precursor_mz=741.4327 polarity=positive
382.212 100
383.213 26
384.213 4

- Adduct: [2M+Na]+
- what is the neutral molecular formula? C20H29N3O3
- What's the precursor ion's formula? C40H58N6NaO6+
- IHD? 8
- Instrument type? Bruker timsTOF Pro 2
- CE: 40 eV
- CCS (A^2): 281.2
